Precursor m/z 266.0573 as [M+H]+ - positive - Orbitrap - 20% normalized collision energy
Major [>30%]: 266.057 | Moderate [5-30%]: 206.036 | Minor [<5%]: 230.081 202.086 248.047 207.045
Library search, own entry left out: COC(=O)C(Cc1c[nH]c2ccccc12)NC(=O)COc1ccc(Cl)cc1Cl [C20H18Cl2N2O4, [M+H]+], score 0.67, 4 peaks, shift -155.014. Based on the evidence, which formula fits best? C13H12ClNO3. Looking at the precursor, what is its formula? C13H13ClNO3+. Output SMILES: COC(=O)C(O)c1c(C)nc2ccccc2c1Cl.
